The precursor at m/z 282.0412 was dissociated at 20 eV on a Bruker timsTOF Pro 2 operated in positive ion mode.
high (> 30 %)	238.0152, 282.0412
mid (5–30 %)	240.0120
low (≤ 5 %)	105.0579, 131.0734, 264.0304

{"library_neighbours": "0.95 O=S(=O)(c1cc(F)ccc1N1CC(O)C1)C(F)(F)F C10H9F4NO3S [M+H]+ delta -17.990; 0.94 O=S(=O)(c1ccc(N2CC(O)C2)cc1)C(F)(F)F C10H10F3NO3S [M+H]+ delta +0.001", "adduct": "[M+H]+", "neutral_mass": "281.0333", "candidate_formulas": "C10H8ClF4N3 (-1.3 ppm), C10H10F3NO3S (+2.0 ppm), C7H15Cl2F2N3S (+2.6 ppm), C13H4FN5O2 (-3.5 ppm), C11H3F4N5 (+5.2 ppm); 42 CHNOPSFCl formulas within 10 ppm", "formula": "C10H10F3NO3S", "fragments": "238.0152 C8H7F3NO2S+", "rdbe": "5", "smiles": "O=S(=O)(c1ccccc1N1CC(O)C1)C(F)(F)F", "name": "1-(2-trifluoromethanesulfonylphenyl)azetidin-3-ol"}
